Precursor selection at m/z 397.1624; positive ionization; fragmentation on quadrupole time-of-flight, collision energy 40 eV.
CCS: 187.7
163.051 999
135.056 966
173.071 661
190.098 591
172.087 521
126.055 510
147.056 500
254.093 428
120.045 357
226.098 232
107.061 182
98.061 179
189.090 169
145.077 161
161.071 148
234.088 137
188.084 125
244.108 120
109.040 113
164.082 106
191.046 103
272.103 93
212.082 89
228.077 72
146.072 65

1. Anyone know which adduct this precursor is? [M+H]+
2. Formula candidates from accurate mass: C12H25F4N4O4P (+0.4 ppm), C19H25F5OS (+1.3 ppm), C19H20N6O4 (+1.3 ppm); 129 CHNOPSFCl formulas within 10 ppm
3. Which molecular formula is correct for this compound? C19H20N6O4
4. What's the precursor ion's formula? C19H21N6O4+
5. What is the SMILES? NC(=O)c1cccnc1N1CCN(C(=O)CCc2nc(-c3ccoc3)no2)CC1
